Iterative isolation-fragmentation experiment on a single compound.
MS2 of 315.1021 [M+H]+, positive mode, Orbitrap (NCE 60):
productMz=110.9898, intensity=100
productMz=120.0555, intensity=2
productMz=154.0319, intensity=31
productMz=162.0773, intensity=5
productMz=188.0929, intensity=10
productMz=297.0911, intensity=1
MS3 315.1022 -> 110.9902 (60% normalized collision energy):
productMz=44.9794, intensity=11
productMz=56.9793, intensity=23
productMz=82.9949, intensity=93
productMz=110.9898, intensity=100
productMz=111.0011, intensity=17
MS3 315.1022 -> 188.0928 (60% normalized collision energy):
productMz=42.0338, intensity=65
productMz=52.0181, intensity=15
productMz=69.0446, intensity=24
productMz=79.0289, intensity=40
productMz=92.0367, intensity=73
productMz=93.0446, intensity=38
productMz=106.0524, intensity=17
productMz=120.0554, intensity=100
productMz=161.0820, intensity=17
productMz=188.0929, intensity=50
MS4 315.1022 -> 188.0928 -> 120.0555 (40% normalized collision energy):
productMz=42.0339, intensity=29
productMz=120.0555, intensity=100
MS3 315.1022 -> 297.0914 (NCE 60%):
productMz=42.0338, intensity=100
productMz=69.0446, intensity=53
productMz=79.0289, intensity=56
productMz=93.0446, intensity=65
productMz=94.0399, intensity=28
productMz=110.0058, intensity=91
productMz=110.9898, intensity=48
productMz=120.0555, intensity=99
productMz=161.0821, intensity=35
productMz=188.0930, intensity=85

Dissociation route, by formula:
C14H15N6OS+ -(C9H12N6)-> C5H3OS+
C14H15N6OS+ -(C5H5NOS)-> C9H10N5+ -(C3H4N2)-> C6H6N3+
C14H15N6OS+ -(H2O)-> C14H13N6S+
- Formula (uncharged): C14H14N6OS
- Report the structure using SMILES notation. O=C(NCCNc1ccc(-n2cccn2)nn1)c1cccs1
